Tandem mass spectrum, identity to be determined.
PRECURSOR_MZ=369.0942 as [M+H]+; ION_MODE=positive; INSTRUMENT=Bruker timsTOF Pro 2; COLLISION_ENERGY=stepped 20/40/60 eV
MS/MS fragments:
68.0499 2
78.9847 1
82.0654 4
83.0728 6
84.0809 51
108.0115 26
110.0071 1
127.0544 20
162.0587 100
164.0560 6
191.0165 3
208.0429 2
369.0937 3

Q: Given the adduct [M+H]+, what is the neutral mass? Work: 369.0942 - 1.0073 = 368.0869 Da.
Taking C16H20N2O4S2 from the 152 candidates at 10 ppm (+1.3 ppm error, RDBE 8).
Formulas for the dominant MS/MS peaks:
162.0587 C6H12NO2S+, loss of C10H9NO2S
127.0544 C10H7+, loss of C6H14N2O4S2
108.0115 C2H6NO2S+, loss of C14H15NO2S
84.0809 C5H10N+, loss of C11H11NO4S2; tetrahydropyridinium (piperidine type)
83.0728 C5H9N+, loss of C11H12NO4S2
82.0654 C5H8N+, loss of C11H13NO4S2
Product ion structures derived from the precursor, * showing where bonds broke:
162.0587 *C1CCN(S(C)(=O)=O)CC1
127.0544 *c1ccc2ccccc2c1
84.0809 *C1CCN(*)CC1
83.0728 *C1CCN(*)CC1
These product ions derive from CS(=O)(=O)N1CCC(NS(=O)(=O)c2ccc3ccccc3c2)CC1, molecular formula C16H20N2O4S2.
